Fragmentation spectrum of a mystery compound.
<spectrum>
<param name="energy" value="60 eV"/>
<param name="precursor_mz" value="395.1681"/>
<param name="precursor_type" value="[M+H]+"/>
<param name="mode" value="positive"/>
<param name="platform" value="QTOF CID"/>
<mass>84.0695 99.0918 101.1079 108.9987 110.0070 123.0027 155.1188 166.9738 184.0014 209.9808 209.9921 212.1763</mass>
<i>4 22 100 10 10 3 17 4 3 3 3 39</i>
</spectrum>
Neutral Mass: 394.1610
Formula: C17H26N6OS2
Rdbe: 8
Smiles: CC(C)C(CNC(=O)Nc1nnc(-c2ccsc2)s1)N1CCN(C)CC1
